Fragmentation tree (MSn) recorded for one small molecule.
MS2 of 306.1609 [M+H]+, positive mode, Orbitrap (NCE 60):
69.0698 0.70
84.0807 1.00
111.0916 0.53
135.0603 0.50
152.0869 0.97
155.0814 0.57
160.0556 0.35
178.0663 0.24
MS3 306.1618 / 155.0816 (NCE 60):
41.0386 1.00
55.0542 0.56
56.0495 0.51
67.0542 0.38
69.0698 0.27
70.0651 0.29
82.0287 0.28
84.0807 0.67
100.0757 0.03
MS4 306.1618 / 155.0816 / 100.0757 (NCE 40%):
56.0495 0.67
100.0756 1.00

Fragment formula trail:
C16H21FN3O2+, minus C9H10FN gives C7H11N2O2+, minus C2HNO gives C5H10NO+
FORMULA	C16H20FN3O2
SMILES	O=C1NCCCCC1NC(=O)N1CCc2c(F)cccc2C1
